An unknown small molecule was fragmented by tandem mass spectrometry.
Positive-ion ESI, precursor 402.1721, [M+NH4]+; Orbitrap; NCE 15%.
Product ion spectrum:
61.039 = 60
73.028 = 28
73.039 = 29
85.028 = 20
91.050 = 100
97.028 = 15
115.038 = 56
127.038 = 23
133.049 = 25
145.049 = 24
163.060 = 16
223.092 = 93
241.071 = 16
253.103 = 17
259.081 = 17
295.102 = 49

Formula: C13H24N2O11
Smiles: O(CN=[N+](C)[O-])C1OC(COC2OCC(O)C(O)C2O)C(O)C(O)C1O
Name: Macrozamin
Main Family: Zamiaceae
